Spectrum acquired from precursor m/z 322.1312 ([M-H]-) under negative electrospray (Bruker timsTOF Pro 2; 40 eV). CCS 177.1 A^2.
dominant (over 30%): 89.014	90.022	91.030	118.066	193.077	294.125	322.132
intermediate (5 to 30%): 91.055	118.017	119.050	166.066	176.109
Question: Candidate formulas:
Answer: C17H17N5O2 (+0.8 ppm), C12H18ClN9 (+3.4 ppm), C11H19F2N5O4 (-6.3 ppm); 34 CHNOPSFCl formulas within 10 ppm
Question: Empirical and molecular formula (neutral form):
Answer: C17H17N5O2
Question: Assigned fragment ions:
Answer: 176.109 C11H14NO-, 119.050 C8H7O-, 118.066 C8H8N-, 91.055 C7H7-
Question: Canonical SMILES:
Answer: O=C(c1ccc2[nH]nnc2n1)N1CCCOC(c2ccccc2)C1
